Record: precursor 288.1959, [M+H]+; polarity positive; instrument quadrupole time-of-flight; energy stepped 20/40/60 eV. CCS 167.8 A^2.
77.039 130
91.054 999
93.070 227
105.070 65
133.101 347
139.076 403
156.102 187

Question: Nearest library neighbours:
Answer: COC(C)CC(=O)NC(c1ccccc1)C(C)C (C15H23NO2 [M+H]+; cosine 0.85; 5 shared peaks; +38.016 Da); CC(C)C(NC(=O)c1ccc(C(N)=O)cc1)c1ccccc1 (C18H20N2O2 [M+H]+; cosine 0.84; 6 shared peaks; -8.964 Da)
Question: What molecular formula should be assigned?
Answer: C18H25NO2
Question: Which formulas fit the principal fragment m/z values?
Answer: 139.076 C8H11O2+, 133.101 C10H13+, 91.054 C7H7+
Question: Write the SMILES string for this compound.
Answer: CCC(C)(NC(=O)C1CC12CCOCC2)c1ccccc1
